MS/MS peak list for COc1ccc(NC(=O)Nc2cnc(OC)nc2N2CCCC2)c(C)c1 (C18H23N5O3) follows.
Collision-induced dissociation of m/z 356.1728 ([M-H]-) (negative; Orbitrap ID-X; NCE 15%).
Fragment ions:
44.998; 567
121.053; 139
136.076; 251
178.085; 68
193.109; 1000
